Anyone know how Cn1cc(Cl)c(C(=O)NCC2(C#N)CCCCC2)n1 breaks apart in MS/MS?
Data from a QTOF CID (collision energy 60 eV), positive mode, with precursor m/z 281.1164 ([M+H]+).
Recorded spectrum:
>30% | 143.0014
5-30% | 73.9803; 80.0380; 87.9956
<5% | 79.0301
Collision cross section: 163.9
